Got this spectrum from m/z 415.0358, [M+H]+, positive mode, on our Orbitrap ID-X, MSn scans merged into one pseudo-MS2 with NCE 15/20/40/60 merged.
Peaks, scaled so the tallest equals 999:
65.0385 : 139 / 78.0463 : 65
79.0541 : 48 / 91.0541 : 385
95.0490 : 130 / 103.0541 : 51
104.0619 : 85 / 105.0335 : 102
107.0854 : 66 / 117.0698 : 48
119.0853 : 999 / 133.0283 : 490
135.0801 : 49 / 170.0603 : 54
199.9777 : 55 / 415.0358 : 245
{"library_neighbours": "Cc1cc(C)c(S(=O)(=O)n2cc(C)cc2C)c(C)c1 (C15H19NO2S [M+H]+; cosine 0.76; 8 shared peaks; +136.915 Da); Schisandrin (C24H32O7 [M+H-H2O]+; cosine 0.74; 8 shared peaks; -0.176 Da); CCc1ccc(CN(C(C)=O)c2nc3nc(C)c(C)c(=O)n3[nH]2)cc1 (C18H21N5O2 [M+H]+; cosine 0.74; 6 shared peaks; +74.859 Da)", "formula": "C19H12Cl2N4O3", "fragments": "133.0283 C8H5O2+, 95.0490 C6H7O+, 91.0541 C7H7+", "diagnostic_ions": "105.0335 = benzoyl, 91.0541 = benzyl/tropylium", "class": "Organoheterocyclic compounds > Benzofurans > Benzofuranones", "smiles": "Cc1[nH]n(-c2nc3c(Cl)c(Cl)ccc3[nH]2)c(=O)c1C1OC(=O)c2ccccc21"}
